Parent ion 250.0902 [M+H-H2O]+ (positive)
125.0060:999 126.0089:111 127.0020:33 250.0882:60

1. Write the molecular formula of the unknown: C13H17NO3S
2. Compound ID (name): 3-[N-cyclopropyl-1-(4-methylthiophen-3-yl)formamido]-2-methylpropanoic acid
3. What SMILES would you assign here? Cc1cscc1C(=O)N(CC(C)C(=O)O)C1CC1
4. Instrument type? Bruker timsTOF Pro 2
5. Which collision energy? 20 eV
6. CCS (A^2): 149.8
